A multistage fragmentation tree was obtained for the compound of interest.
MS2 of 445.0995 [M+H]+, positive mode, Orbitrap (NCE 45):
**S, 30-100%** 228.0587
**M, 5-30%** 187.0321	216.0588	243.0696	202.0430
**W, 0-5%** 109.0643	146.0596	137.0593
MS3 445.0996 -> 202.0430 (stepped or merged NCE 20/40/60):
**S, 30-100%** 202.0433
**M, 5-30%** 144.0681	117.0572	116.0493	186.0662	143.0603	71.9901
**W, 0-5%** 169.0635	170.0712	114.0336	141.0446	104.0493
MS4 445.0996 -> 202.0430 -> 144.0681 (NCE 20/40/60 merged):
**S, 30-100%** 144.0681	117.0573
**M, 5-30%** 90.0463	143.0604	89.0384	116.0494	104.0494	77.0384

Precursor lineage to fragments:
C20H21N4O4S2+ -(C10H13NO4S)-> C10H8N3S+
formula: C20H20N4O4S2
smiles: c1(S(=O)(=O)NCc2c(-c3ccccc3)nc3sc(C)nn23)cc(OC)ccc1OC
name: 2,5-DIMETHOXY-N-({2-METHYL-6-PHENYLIMIDAZO[2,1-B][1,3,4]THIADIAZOL-5-YL}METHYL)BENZENE-1-SULFONAMIDE
